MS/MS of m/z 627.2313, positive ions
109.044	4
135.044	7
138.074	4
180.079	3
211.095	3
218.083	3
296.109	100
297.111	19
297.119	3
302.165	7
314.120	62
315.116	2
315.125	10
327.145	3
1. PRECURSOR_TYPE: [2M+H]+
2. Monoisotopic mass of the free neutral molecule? 313.1114
3. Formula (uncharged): C18H16FNO3
4. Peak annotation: 135.044 C8H7O2+; 109.044 C7H6F+
5. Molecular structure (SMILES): O=C(O)c1cccc(CNC(=O)C2CC2c2ccc(F)cc2)c1
6. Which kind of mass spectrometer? Bruker timsTOF Pro 2
7. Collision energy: 40 eV
8. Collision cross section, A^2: 241.4
